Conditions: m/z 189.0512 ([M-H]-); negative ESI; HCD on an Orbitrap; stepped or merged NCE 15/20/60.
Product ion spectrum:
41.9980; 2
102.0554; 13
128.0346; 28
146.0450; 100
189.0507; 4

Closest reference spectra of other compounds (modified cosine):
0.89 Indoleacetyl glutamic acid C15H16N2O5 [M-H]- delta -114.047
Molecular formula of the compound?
C6H10N2O5
Which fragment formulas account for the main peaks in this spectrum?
146.0450 C5H8NO4-, 128.0346 C5H6NO3-, 102.0554 C4H8NO2-
Unsaturation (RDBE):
3
Which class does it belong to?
Organic acids and derivatives > Carboxylic acids and derivatives > Amino acids, peptides, and analogues
Groups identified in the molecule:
carboxylic acid; urea
Putative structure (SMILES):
NC(=O)NC(CCC(=O)O)C(=O)O
Name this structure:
Carglumic acid
